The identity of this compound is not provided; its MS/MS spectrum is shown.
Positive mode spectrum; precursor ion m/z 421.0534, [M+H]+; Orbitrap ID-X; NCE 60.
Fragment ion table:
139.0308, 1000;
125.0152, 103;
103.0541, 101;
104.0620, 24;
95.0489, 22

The [M+H]+ assignment implies a neutral mass of 421.0534 - 1.0073 = 420.0461 Da.
Mass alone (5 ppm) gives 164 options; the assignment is C20H18Cl2N2O2S, error -1.1 ppm, RDBE 12.
Annotated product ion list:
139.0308 C8H8Cl+, loss of C12H11ClN2O2S
125.0152 C7H6Cl+, loss of C13H13ClN2O2S; chlorobenzyl
103.0541 C8H7+, loss of C12H12Cl2N2O2S
Putative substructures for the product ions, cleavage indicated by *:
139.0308 *Cc1ccc(Cl)cc1C
103.0541 *Cc1ccc(*)cc1C
Verdict: Cc1cc(Cl)ccc1CN(Cc1ccc(Cl)cc1)Cc1ccc([N+](=O)[O-])s1 (formula C20H18Cl2N2O2S).
